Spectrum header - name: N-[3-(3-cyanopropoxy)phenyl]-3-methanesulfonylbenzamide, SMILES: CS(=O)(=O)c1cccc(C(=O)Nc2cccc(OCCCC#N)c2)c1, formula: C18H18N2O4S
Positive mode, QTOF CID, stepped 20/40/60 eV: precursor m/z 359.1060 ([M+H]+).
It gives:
S (>30%): 183.0117 | M (5-30%): 155.0167,185.0086,359.1065 | W (<5%): 65.0388,77.0389,78.0468,79.0545,105.0338,106.0415,107.0494,109.0112,341.0959
CCS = 188.2
